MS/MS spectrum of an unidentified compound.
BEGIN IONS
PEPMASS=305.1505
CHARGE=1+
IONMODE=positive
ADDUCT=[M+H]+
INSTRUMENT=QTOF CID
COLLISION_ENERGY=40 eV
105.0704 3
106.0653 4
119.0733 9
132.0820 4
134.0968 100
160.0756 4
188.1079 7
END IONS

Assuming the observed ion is [M+H]+, M is 305.1505 - 1.0073 = 304.1432 Da.
Accurate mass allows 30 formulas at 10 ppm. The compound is C16H20N2O4 (+3.0 ppm, 8 rings plus double bonds).
Identify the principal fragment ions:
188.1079 C12H14NO+, loss of C4H7NO3
134.0968 C9H12N+, loss of C7H9NO4
132.0820 C9H10N+, loss of C7H11NO4
119.0733 C8H9N+, loss of C8H12NO4
106.0653 C7H8N+, loss of C9H13NO4
Portions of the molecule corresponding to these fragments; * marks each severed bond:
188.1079 *C1CC(=O)N(c2ccc(CC)cc2)C1
134.0968 *CN(*)c1ccc(CC)cc1
132.0820 *CN(*)c1ccc(CC)cc1
119.0733 *N(*)c1ccc(CC)cc1
Answer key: methyl 2-{[1-(4-ethylphenyl)-5-oxopyrrolidin-3-yl]formamido}acetate (C16H20N2O4); SMILES c1(N2CC(C(=O)NCC(=O)OC)CC2=O)ccc(CC)cc1
